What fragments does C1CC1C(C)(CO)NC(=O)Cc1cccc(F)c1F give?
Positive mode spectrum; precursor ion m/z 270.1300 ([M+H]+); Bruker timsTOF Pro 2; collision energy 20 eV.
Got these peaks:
ms2 <- data.frame(mz_array = c(81.0706, 98.0971, 99.0811, 116.1075, 127.0360, 172.0575, 270.1303),
  intensity_array = c(95, 47, 29, 37, 75, 999, 128),
  ann = c("C6H9+", "C6H12N+", "C6H11O+", "C6H14NO+", "C7H5F2+", "C8H8F2NO+", "C14H18F2NO2+"))
